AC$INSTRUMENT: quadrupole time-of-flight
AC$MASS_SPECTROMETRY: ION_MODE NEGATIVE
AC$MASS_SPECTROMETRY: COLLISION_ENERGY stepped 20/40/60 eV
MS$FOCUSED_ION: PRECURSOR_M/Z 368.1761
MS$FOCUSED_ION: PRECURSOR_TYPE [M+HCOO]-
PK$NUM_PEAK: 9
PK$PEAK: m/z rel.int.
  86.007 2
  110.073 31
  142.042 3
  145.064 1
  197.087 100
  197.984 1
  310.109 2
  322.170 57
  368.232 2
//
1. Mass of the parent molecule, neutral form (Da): 323.1780
2. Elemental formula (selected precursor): C16H26N5O3S-
3. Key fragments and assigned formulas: 322.170 C15H24N5OS-, 197.087 C8H13N4S-, 110.073 C5H8N3-
4. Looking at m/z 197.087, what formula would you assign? C8H13N4S-
5. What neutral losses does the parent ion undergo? CH2O2 (formic acid from the adduct) to 322.170
6. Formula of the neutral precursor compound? C15H25N5OS
7. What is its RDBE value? 6
8. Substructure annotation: aniline nitrogen, urea, piperazine
9. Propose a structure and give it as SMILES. CCc1nsc(N2CCN(C(=O)NC3CCCC3C)CC2)n1
10. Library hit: 4-(3-ethyl-1,2,4-thiadiazol-5-yl)-N-(2-methylcyclopentyl)piperazine-1-carboxamide
